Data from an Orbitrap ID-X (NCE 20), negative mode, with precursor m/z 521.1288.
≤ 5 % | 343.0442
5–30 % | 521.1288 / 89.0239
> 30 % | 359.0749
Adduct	[M-H]-
Formula	C24H26O13
Fragments	359.0749 C18H15O8-, 343.0442 C17H11O8-, 89.0239 C3H5O3-
Neutral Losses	C6H10O5 (an anhydrohexose) to 359.0749
Class	Phenylpropanoids and polyketides > Isoflavonoids > Isoflavonoid O-glycosides
Smiles	c1(OC)c(OC2OC(CO)C(O)C(O)C2O)cc2occ(-c3cc(O)c(OC)cc3OC)c(=O)c2c1O
